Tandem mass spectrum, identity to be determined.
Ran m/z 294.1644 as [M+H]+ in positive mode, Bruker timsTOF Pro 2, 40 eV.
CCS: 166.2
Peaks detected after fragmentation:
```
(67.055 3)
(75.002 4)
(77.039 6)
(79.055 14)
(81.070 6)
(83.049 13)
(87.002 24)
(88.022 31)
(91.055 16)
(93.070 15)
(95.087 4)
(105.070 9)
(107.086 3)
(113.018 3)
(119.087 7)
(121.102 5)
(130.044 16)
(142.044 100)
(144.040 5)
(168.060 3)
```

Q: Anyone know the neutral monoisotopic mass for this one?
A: 293.1562
Q: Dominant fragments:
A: 142.044 C5H8N3S+; 130.044 C4H8N3S+; 87.002 C2H3N2S+
Q: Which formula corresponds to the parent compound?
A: C15H23N3OS
Q: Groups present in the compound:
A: aniline nitrogen
Q: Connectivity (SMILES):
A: c1(N2CC3(CCC3)C2C2CCOCC2)nc(CC)ns1
